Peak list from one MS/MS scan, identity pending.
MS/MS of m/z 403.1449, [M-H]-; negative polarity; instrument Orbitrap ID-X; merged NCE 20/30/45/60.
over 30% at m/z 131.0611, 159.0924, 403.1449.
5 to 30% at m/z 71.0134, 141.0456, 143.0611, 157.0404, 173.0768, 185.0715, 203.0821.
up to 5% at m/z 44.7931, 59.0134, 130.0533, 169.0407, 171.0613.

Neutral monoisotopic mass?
404.1536
Deduce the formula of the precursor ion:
C24H20FN2O3-
Q: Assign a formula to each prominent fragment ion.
203.0821 C11H11N2O2-, 159.0924 C10H11N2-, 131.0611 C8H7N2-
Q: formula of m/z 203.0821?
C11H11N2O2-
Which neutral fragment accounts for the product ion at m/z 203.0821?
C13H9FO
Fingerprint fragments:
59.0134 = acetate or sugar cross-ring ion
What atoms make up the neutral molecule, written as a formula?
C24H21FN2O3
Hydrogen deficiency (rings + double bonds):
15
Chemical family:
Naphthalenes
Substructure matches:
carboxylic acid; amide; nitrile; benzene ring; aryl fluoride
What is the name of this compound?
ONO-AE3-208
Propose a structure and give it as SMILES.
CC(C(=O)Nc1cc(C#N)ccc1CCCC(=O)O)c1ccc(F)c2ccccc12
